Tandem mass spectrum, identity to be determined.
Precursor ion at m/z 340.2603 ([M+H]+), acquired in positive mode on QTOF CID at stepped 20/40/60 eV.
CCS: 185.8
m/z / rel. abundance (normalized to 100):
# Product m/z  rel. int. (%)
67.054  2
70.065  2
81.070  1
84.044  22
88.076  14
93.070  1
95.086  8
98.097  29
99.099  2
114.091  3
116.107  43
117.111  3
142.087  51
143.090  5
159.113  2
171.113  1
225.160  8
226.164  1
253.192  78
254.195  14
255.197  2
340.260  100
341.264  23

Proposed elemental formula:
C18H33N3O3
Which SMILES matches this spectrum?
CC1CN(C(=O)NCC2(N3CCOCC3)CCCCC2)CC(C)O1
